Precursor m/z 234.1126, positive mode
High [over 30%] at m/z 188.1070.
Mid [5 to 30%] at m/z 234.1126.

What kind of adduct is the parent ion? [M+H]+. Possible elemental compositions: C13H15NO3 (+0.6 ppm), C11H17F2NS (+1.5 ppm), C6H15N7OS (-2.4 ppm), C7H16N5O2P (+5.0 ppm); 6 CHNOPSFCl formulas within 5 ppm. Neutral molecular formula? C13H15NO3. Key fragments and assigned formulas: 188.1070 C12H14NO+. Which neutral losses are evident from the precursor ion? CH2O2 (formic acid (or H2O + CO)) to 188.1070. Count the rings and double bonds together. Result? 7. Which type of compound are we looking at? Carboxylic acids and derivatives. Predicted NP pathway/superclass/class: Alkaloids / Pseudoalkaloids. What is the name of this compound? (2R)-3-methyl-2-(1-oxo-2,3-dihydro-1H-isoindol-2-yl)butanoic acid. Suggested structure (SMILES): CC(C)C(C(=O)O)N1Cc2ccccc2C1=O. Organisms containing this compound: Hericium erinaceus. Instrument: Orbitrap ID-X. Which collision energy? 15% (normalized).
